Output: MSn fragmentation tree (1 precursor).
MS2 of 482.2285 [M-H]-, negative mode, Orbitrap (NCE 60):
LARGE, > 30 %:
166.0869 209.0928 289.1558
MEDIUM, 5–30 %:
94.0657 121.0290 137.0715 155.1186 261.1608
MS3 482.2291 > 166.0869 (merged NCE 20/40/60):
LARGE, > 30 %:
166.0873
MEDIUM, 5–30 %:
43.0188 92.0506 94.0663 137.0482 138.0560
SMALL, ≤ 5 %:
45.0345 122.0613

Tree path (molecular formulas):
C26H32N3O6- -(C17H20N2O4)-> C9H12NO2-
1. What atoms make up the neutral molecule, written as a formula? C26H33N3O6
2. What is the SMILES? CCOC(=O)c1c(C)[nH]c(C(=O)N2CCC(C(C)C(=O)NCc3ccc4c(c3)OCO4)CC2)c1C
